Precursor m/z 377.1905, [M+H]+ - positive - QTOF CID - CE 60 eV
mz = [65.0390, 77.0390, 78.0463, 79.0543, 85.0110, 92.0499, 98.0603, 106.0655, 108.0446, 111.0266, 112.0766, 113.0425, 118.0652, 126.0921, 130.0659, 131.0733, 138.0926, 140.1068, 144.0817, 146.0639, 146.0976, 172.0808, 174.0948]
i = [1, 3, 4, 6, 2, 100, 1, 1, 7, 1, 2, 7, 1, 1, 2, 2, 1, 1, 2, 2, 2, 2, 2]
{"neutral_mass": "376.1821", "candidate_formulas": "C15H31F3N2OS2 (+0.6 ppm), C20H25F5O (+1.8 ppm), C11H30FN6O3PS (+2.8 ppm), C20H28N2O3S (+3.1 ppm), C18H30F2N2S2 (+3.7 ppm); 75 CHNOPSFCl formulas within 10 ppm", "formula": "C20H28N2O3S", "precursor_ion": "C20H29N2O3S+", "smiles": "C=C(C)CCC(=O)N1CCOC2(CCS(=O)(=Nc3ccccc3)CC2)C1", "name": "4-(4-methylpent-4-enoyl)-9-(phenylimino)-1-oxa-9lambda6-thia-4-azaspiro[5.5]undecan-9-one"}
